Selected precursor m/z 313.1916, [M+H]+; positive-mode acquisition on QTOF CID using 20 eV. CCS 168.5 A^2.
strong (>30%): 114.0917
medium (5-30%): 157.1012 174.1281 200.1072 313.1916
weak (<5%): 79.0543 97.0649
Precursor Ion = C19H25N2O2+
Fragments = 174.1281 C12H16N+; 157.1012 C12H13+; 114.0917 C6H12NO+
Formula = C19H24N2O2
Rdbe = 9
Smiles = O=C(NCC1CC12CCc1ccccc12)NC1CC2CCC1O2
